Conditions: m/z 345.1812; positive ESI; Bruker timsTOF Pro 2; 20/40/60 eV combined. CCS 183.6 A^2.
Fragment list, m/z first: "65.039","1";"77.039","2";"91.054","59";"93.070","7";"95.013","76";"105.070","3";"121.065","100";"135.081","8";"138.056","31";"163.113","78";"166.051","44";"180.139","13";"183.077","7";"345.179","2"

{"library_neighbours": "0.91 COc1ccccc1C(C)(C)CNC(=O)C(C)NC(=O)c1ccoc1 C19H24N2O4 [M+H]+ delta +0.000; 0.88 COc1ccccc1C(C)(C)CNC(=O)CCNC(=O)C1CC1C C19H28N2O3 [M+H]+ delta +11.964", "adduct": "[M+H]+", "neutral_mass": "344.1736", "formula": "C19H24N2O4", "smiles": "COc1ccccc1CC(C)(C)NC(=O)C(C)NC(=O)c1ccoc1"}
